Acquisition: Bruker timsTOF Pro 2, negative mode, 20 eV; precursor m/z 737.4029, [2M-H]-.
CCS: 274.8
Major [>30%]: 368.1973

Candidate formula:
C21H27N3O3
